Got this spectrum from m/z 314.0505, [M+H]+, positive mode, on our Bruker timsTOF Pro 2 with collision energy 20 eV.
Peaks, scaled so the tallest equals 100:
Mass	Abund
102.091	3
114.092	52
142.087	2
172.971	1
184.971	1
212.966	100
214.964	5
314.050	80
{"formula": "C12H16BrN3O2", "smiles": "CC1COCCN1CC(=O)Nc1ccc(Br)cn1", "name": "N-(5-bromopyridin-2-yl)-2-(3-methylmorpholin-4-yl)acetamide"}
